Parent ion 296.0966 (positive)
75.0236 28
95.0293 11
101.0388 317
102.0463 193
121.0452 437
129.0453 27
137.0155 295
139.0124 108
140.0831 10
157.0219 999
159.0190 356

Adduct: [M+H]+
Formula: C14H15ClFN3O
Smiles: CC(NCc1noc(C2CC2)n1)c1ccc(F)cc1Cl
Instrument: Bruker timsTOF Pro 2
Collision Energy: 40 eV
Ccs: 167.6
